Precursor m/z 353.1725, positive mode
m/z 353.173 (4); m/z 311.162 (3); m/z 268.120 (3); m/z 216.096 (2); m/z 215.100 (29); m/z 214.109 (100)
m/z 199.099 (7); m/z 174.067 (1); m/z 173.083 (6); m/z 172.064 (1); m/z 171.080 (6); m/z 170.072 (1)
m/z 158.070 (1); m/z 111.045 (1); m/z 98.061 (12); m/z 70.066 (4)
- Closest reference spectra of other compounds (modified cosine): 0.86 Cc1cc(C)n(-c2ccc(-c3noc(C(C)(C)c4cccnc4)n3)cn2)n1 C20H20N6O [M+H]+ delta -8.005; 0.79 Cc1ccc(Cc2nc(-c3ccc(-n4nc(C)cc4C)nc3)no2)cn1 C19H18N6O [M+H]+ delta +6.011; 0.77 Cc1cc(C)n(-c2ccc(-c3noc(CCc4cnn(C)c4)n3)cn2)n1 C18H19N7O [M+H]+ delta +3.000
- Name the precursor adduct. [M+H]+
- Neutral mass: 352.1648
- MolecularFormula: C18H20N6O2
- Major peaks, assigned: 214.109 C11H12N5+, 199.099 C11H11N4+, 98.061 C5H8NO+, 70.066 C4H8N+
- Hydrogen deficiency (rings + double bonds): 12
- Canonical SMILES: c1nc(-n2nc(C)cc2C)ccc1-c1noc(C2CCN(C(C)=O)C2)n1
- Which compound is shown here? 1-(3-{3-[6-(3,5-dimethyl-1H-pyrazol-1-yl)pyridin-3-yl]-1,2,4-oxadiazol-5-yl}pyrrolidin-1-yl)ethan-1-one
- Instrument: Bruker timsTOF Pro 2
- Which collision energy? 40 eV
- Collision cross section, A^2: 193.5
